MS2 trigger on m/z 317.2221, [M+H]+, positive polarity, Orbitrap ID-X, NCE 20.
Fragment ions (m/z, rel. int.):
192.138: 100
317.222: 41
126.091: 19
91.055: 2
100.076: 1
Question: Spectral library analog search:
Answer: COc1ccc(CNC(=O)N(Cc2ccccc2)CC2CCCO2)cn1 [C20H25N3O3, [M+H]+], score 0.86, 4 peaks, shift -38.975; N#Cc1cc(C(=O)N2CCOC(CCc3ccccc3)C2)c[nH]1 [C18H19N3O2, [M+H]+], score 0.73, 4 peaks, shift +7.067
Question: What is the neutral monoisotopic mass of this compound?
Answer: 316.2151
Question: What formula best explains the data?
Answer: C19H28N2O2
Question: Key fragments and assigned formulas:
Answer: 192.138 C12H18NO+, 126.091 C7H12NO+
Question: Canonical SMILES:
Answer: O=C(CCC1CCNC1)N1CCC(COCc2ccccc2)C1
